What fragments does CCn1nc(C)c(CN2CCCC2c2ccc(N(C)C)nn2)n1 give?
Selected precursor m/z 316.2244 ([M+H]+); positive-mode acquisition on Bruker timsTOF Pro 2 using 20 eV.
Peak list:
strong (>30%): 164.119 [C9H14N3+] 193.146 [C10H17N4+] 316.225 [C16H26N7+]
medium (5-30%): 124.088 [C6H10N3+] 176.119 [C10H14N3+] 247.167
weak (<5%): 153.114 [C7H13N4+] 178.135 [C10H16N3+]
CCS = 176.7
